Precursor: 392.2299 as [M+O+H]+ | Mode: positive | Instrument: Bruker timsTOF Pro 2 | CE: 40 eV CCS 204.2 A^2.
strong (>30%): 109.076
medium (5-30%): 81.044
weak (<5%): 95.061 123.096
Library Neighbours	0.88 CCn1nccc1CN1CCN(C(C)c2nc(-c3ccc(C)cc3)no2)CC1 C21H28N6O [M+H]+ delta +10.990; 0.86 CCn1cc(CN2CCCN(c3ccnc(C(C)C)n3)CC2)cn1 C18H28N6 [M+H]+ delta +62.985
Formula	C19H29N5O3
Fragments	109.076 C6H9N2+, 81.044 C4H5N2+
Smiles	CCn1cc(CN2CCC(OC)(c3nc(C4CCOCC4)no3)CC2)cn1
